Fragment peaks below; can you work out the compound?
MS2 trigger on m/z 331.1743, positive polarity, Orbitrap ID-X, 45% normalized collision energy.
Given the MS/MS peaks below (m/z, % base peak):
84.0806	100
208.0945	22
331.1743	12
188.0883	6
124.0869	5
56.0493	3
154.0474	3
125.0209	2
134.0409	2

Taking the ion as [M+H]+, the neutral mass is 331.1743 - 1.0073 = 330.1670 Da.
Exam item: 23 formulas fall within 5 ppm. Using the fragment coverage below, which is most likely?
C15H21F3N4O +0.8 ppm, 100%
C13H18N10O +1.6 ppm, 99%
C10H19FN10O2 -1.9 ppm, 99%
C11H23N8O2P -3.4 ppm, 99%
The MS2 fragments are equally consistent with C15H21F3N4O and with C13H18N10O; C15H21F3N4O is the formula (+0.8 ppm, RDBE 6).
Fragment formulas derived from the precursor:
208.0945 C9H13F3NO+, loss of C6H9N3
188.0883 C9H12F2NO+, loss of C6H10FN3
124.0869 C6H10N3+, loss of C9H12F3NO
84.0806 C5H10N+, loss of C10H12F3N3O; tetrahydropyridinium (piperidine type)
What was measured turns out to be Cc1cnc(N(C)C2CCCN(C(=O)CCC(F)(F)F)C2)nc1, i.e. C15H21F3N4O.
